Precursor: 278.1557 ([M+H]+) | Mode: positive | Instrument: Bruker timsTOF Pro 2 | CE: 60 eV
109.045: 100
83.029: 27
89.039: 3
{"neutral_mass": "277.1478", "formula": "C16H20FNO2", "diagnostic_ions": "109.045 = fluorobenzyl", "smiles": "O=C(O)C1CC2CCCCC2N1Cc1ccccc1F"}
